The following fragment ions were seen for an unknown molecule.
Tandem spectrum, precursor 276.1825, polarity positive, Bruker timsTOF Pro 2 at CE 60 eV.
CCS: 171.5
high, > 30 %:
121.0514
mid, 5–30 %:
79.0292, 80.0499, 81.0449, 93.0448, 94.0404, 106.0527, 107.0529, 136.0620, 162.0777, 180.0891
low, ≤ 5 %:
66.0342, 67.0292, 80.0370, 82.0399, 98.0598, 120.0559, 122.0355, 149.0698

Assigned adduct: [M+H]+. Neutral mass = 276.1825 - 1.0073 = 275.1752 Da.
A 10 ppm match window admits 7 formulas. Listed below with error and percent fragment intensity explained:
C14H21N5O +2.2 ppm, 93%
C12H26N3O2P -3.8 ppm, 63%
C13H26ClN3O -4.4 ppm, 47%
C13H25NO5 +7.1 ppm, 58%
We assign C14H21N5O, which fits the MS/MS peaks best (+2.2 ppm; RDBE = 7).
Proposed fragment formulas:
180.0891 C7H10N5O+, loss of C7H12
162.0777 C7H8N5+, loss of C7H14O
136.0620 C5H6N5+, loss of C9H16O
121.0514 C5H5N4+, loss of C9H17NO
80.0499 C5H6N+, loss of C9H16N4O
Substructures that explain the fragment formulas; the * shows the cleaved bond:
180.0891 *OCCNc1ccc2nncn2n1
162.0777 *CCNc1ccc2nncn2n1
136.0620 *Nc1ccc2nncn2n1
121.0514 *c1ccc2nncn2n1
Hence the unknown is CC1CCCCC1OCCNc1ccc2nncn2n1, corresponding to C14H21N5O.
